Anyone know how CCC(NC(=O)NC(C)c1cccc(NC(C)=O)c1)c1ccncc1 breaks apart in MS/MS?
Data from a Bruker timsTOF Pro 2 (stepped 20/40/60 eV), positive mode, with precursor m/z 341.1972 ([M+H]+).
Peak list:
over 30%: [120.0812 341.1983]
5 to 30%: [92.0496 103.0546 108.0698 134.0480 137.1079 162.0918 163.0885 180.1137]
up to 5%: [77.0383 79.0412 80.0491 93.0698 106.0529 107.0605 118.0656 135.0920 144.0811 299.1873]
